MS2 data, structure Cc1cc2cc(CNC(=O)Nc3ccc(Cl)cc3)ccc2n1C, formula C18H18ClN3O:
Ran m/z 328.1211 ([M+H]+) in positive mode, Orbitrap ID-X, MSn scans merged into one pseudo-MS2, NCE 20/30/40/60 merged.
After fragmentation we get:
intense: 158.0963 [C11H12N+]. moderate: 142.0651 [C10H8N+], 143.0729 [C10H9N+], 115.0542 [C9H7+], 157.0886 [C11H11N+], 91.0542 [C7H7+], 159.0552. faint: 131.0603 [C8H7N2+], 116.0620, 156.0807 [C11H10N+], 209.0846, 117.0573, 146.0961 [C10H12N+], 77.0385 [C6H5+], 104.0494 [C7H6N+], 95.0491.
